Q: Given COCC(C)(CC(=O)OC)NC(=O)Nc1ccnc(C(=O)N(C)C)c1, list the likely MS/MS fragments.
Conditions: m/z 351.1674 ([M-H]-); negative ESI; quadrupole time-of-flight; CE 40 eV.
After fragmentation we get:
ProductMz | 164.083 | 149.059 | 93.045
Relative intensity | 100 | 9 | 7
label | C8H10N3O- | - | C5H5N2-
